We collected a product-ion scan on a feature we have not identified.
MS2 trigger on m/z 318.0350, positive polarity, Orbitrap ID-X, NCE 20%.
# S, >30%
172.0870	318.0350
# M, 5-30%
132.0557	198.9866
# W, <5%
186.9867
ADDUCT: [M+H]+
NEUTRAL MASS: 317.0276
PRECURSOR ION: C13H13BrN5+
FRAGMENTS: 198.9866 C7H8BrN2+, 172.0870 C10H10N3+, 132.0557 C7H6N3+
FORMULA: C13H12BrN5
SMILES: N#Cc1ccc(N2CC(Cn3cc(Br)cn3)C2)nc1
